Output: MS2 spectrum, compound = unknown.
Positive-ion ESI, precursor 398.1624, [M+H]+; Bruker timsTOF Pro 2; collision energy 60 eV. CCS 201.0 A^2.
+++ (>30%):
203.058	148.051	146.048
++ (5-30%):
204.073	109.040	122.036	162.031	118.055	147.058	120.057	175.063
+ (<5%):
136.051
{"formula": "C23H19N5O2", "smiles": "Cc1c(C(=O)N2CC(c3ccccc3)c3ccccc32)cnn1-c1ccc(=O)[nH]n1"}
